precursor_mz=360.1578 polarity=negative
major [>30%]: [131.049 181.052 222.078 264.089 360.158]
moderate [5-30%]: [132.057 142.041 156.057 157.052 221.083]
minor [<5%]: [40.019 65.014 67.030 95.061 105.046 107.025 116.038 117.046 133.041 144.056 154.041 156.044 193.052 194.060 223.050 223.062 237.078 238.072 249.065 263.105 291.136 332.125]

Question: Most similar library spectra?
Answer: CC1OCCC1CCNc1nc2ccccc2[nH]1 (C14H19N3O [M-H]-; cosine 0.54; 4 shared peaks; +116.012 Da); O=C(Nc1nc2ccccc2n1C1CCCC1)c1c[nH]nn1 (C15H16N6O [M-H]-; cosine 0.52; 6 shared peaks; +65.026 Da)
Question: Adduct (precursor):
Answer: [M-H]-
Question: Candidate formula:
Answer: C19H19N7O
Question: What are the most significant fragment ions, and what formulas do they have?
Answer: 264.089 C14H10N5O-, 223.062 C12H7N4O-, 222.078 C12H8N5-, 221.083 C13H9N4-, 181.052 C10H5N4-, 132.057 C7H6N3-, 131.049 C7H5N3-, 65.014 C3HN2-
Question: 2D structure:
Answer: CCn1cc(C2CC(=O)Nc3c2c(C)nn3-c2nc3ccccc3[nH]2)cn1
Question: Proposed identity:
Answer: 1-(1H-1,3-BENZODIAZOL-2-YL)-4-(1-ETHYL-1H-PYRAZOL-4-YL)-3-METHYL-1H,4H,5H,6H,7H-PYRAZOLO[3,4-B]PYRIDIN-6-ONE
Question: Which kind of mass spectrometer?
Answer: Orbitrap ID-X, MSn scans merged into one pseudo-MS2
Question: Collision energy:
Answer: NCE 20/40/60 merged
